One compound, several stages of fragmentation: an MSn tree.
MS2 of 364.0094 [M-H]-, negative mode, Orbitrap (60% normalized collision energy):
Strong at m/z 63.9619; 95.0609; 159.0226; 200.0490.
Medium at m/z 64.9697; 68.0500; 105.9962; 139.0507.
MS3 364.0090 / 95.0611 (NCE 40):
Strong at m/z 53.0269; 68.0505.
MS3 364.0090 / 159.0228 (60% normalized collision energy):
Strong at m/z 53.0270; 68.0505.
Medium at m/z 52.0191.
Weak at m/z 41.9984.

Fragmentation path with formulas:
C13H13Cl2FN3O2S-, minus C8H6Cl2FNO2S gives C5H7N2-
C13H13Cl2FN3O2S-, minus C8H6Cl2FN gives C5H7N2O2S-
1. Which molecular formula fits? C13H14Cl2FN3O2S
2. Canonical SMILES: Cc1cnn(C)c1S(=O)(=O)NC(C)c1cc(F)c(Cl)cc1Cl
3. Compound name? N-[1-(2,4-dichloro-5-fluorophenyl)ethyl]-1,4-dimethyl-1H-pyrazole-5-sulfonamide
